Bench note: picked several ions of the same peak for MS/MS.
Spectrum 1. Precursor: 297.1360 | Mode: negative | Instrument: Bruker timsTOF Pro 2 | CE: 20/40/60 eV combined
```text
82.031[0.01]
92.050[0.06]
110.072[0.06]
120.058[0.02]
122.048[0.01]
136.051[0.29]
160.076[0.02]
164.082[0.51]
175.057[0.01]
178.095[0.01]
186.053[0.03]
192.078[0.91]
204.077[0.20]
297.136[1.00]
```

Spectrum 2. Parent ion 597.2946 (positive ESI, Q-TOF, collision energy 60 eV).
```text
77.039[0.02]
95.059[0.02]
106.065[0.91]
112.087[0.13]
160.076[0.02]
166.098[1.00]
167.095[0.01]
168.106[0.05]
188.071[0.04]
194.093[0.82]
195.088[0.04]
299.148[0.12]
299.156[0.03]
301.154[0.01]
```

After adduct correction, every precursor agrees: 298.1433 from 297.1360 as [M-H]-; 298.1437 from 597.2946 as [2M+H]+.
1. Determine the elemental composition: C16H18N4O2
2. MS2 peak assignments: from the [M-H]- precursor, 204.077 C10H10N3O2-; 192.078 C9H10N3O2-; 164.082 C8H10N3O-; 136.051 C6H6N3O-; 92.050 C6H6N-
3. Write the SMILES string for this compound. Cc1n[nH]c(C)c1NC(=O)C1CC(=O)N(c2ccccc2)C1
